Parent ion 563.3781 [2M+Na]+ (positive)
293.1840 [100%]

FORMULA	C14H26N2O3
FRAGMENTS	293.1840 C14H26N2NaO3+
INSTRUMENT	Bruker timsTOF Pro 2
COLLISION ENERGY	20 eV
CCS	240.1
